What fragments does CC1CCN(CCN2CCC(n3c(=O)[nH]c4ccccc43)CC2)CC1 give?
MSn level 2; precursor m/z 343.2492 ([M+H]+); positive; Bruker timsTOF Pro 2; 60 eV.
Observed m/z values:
strong (>30%): 126.128 [C8H16N+] 173.072 [C10H9N2O+]
medium (5-30%): 84.081 [C5H10N+] 110.097 [C7H12N+] 130.066 131.070 135.056 [C7H7N2O+] 145.078 [C9H9N2+] 158.048 [C9H6N2O+] 172.063 [C10H8N2O+] 187.087 [C11H11N2O+] 201.103 [C12H13N2O+]
weak (<5%): 81.070 [C6H9+] 82.065 [C5H8N+] 96.082 [C6H10N+] 119.062 [C7H7N2+] 144.082 147.056 [C8H7N2O+] 171.056 [C10H7N2O+] 244.146 [C14H18N3O+]
